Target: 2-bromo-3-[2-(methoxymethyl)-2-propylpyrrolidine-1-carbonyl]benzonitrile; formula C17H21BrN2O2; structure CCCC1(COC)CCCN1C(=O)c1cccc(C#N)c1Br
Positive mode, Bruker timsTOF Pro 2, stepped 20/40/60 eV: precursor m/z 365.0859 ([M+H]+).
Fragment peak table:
# LARGE, > 30 %
207.941	333.060
# MEDIUM, 5–30 %
100.019	109.102	179.945	236.967	365.086
# SMALL, ≤ 5 %
101.026	224.966
